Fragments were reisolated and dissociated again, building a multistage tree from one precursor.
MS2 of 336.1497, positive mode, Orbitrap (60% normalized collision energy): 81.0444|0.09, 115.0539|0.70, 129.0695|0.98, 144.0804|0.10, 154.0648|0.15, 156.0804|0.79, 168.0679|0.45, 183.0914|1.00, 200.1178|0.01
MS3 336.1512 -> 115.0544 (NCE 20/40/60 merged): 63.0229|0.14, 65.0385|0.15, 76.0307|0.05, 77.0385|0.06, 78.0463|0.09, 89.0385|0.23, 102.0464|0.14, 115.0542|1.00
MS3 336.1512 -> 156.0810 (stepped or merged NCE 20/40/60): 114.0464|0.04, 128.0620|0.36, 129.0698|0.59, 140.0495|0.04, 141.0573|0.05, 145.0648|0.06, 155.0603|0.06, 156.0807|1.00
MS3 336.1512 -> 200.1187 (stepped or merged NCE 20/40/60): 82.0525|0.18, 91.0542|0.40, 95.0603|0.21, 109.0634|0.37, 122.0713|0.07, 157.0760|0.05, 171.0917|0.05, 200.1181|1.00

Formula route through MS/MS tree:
C20H19FN3O+ -(C11H12FN3O)-> C9H7+
C20H19FN3O+ -(C9H9FN2O)-> C11H10N+
C20H19FN3O+ -(C8H5FO)-> C12H14N3+
adduct	[M+H]+
formula	C20H18FN3O
name	2-(2-FLUOROPHENYL)-1-{4-PHENYL-1H,4H,5H,6H,7H-IMIDAZO[4,5-C]PYRIDIN-5-YL}ETHAN-1-ONE
smiles	O=C(Cc1ccccc1F)N1CCc2[nH]cnc2C1c1ccccc1
